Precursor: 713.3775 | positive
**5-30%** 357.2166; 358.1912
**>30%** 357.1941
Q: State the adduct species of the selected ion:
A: [2M+H]+
Q: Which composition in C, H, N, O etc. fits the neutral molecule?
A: C19H24N4O3
Q: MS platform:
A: Bruker timsTOF Pro 2
Q: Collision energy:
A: 20 eV
Q: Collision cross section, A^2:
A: 264.8
